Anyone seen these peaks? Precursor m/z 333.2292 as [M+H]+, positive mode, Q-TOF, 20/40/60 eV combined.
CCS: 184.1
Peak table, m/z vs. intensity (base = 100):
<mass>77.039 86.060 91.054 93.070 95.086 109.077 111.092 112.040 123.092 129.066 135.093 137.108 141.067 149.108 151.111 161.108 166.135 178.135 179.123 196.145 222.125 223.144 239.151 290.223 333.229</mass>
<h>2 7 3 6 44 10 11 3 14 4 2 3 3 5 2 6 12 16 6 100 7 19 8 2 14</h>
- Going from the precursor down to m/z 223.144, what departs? C6H10N2
- Predicted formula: C18H28N4O2
- RDBE: 7
- Structure, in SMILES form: Cc1nn(C)c(C)c1C1OCCC1NC(=O)NC(C1CC1)C1CC1
